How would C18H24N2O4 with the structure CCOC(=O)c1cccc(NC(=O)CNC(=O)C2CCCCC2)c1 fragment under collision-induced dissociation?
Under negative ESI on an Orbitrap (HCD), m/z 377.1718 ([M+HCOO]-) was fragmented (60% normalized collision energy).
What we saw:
WEAK (<5%) at m/z 149.0712 [C8H9N2O-], 136.0396 [C7H6NO2-], 41.9980 [CNO-].
MEDIUM (5-30%) at m/z 166.0865 [C9H12NO2-], 91.0421 [C6H5N-].
STRONG (>30%) at m/z 164.0707 [C9H10NO2-], 221.0922 [C11H13N2O3-], 135.0318 [C7H5NO2-].
